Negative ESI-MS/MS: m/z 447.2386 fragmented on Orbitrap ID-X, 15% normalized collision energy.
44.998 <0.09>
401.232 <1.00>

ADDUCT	[M+HCOO]-
NEUTRAL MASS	402.2406
CANDIDATE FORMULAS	C24H34O5 (-0.6 ppm), C15H36FN4O5P (-0.8 ppm), C14H36Cl2N8O (+3.7 ppm); 27 CHNOPSFCl formulas within 5 ppm
FORMULA	C24H34O5
FRAGMENTS	401.232 C24H33O5-; 44.998 CHO2-
CLASS	Lipids and lipid-like molecules > Steroids and steroid derivatives > Bile acids, alcohols and derivatives
SMILES	CC(CCC(=O)O)C1CCC2C3C(=O)CC4CC(=O)CCC4(C)C3CC(=O)C12C
NAME	dehydrocholic acid
